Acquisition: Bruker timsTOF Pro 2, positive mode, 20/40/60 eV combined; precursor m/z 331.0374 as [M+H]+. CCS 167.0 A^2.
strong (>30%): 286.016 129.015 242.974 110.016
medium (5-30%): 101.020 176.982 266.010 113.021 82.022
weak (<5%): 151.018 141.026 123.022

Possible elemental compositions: C10H10F4N2O4S (+1.2 ppm), C16H6N6OS (-6.8 ppm), C8H10ClF3N6OS (+7.2 ppm); 113 CHNOPSFCl formulas within 10 ppm. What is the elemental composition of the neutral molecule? C10H10F4N2O4S. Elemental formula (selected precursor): C10H11F4N2O4S+. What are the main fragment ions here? 286.016 C9H8F4NO3S+, 242.974 C7H3F4O3S+, 110.016 C6H3FO+, 82.022 C5H3F+. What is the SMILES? CC(NS(=O)(=O)c1c(F)cccc1OC(F)(F)F)C(N)=O.
